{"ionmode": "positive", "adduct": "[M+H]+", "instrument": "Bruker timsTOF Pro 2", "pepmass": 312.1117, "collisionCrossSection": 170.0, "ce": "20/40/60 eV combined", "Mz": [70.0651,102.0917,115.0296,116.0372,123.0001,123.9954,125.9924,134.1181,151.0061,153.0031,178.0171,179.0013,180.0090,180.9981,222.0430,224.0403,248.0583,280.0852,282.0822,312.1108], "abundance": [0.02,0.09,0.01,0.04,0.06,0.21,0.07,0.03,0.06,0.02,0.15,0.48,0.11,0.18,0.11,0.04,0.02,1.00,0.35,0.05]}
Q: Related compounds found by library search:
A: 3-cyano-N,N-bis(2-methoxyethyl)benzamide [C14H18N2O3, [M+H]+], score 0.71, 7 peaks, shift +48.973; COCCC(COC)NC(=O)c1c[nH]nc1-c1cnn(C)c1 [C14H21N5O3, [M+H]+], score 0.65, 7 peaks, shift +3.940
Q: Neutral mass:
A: 311.1037
Q: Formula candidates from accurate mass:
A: C14H18ClN3O3 (+2.4 ppm), C10H16F3N5OS (+5.3 ppm), C10H19F5NO2P (-9.4 ppm); 42 CHNOPSFCl formulas within 10 ppm
Q: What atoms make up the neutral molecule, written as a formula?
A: C14H18ClN3O3
Q: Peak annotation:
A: 280.0852 C13H15ClN3O2+; 222.0430 C10H9ClN3O+; 179.0013 C8H4ClN2O+; 178.0171 C8H5ClN3+; 151.0061 C7H4ClN2+; 134.1181 C6H16NO2+; 116.0372 C7H4N2+; 102.0917 C5H12NO+
Q: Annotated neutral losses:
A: CH4O (methanol) to 280.0852
Q: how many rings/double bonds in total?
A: 7
Q: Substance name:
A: 5-chloro-N,N-bis(2-methoxyethyl)-1H-indazole-3-carboxamide
Q: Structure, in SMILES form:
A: c12cc(Cl)ccc1[nH]nc2C(=O)N(CCOC)CCOC
